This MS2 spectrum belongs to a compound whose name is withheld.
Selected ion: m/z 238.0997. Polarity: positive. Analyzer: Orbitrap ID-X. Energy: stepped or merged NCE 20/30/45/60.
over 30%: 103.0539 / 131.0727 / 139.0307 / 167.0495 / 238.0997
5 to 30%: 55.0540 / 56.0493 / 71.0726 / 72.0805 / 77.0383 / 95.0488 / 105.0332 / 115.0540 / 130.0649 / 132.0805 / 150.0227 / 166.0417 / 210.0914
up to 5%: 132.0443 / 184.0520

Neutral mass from [M+H-H2O]+: 238.0997 + 17.0033 = 255.1030 Da.
formula_candidates=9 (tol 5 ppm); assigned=C13H18ClNO2; error=+1.5 ppm; rdbe=5
Diagnostic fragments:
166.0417 C9H9ClN+, loss of C4H8O
139.0307 C8H8Cl+, loss of C5H9NO
132.0805 C9H10N+, loss of C4H7ClO
131.0727 C9H9N+, loss of C4H8ClO
130.0649 C9H8N+, loss of C4H9ClO
105.0332 C7H5O+, loss of C6H12ClN
103.0539 C8H7+, loss of C5H10ClNO
56.0493 C3H6N+, loss of C10H11ClO
55.0540 C4H7+, loss of C9H10ClNO
Best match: Radafaxine (C13H18ClNO2), SMILES CC1NC(C)(C)COC1(O)c1cccc(Cl)c1
